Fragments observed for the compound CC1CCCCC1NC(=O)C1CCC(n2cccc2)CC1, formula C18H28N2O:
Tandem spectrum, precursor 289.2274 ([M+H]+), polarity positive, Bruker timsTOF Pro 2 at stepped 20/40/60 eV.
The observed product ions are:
tall: 289.228 176.107 222.186 126.092
medium: 81.070 97.101 114.128 83.086
Ion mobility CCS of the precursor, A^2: 178.1
